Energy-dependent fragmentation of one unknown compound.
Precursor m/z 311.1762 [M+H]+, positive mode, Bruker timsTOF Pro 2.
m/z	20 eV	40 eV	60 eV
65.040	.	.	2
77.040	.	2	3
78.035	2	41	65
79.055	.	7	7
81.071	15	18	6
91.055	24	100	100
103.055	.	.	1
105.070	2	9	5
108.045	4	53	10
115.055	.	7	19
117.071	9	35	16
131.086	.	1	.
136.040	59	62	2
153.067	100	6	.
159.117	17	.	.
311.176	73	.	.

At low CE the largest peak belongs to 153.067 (C7H9N2O2+); by high CE, 91.055 (C7H7+) is largest.
{"fragments": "159.117 C12H15+, 153.067 C7H9N2O2+, 136.040 C7H6NO2+, 117.071 C9H9+, 115.055 C9H7+, 108.045 C6H6NO+, 91.055 C7H7+, 81.071 C6H9+", "formula": "C19H22N2O2", "smiles": "COc1cccnc1C(=O)NC(C)C1(c2ccccc2)CCC1"}
